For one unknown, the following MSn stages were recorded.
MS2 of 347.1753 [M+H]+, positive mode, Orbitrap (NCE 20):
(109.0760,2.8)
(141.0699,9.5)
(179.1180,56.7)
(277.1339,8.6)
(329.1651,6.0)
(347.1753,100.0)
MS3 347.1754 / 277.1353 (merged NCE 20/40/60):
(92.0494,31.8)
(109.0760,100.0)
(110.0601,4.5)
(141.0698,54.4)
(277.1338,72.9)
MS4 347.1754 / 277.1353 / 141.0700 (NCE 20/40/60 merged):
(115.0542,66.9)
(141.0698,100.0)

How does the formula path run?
C22H23N2O2+, minus C4H6O gives C18H17N2O+, minus C7H8N2O gives C11H9+
{"formula": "C22H22N2O2", "smiles": "CC(C)C(=O)Nc1cccc(NC(=O)Cc2cccc3ccccc23)c1", "name": "2-methyl-N-{3-[(1-naphthylacetyl)amino]phenyl}propanamide"}
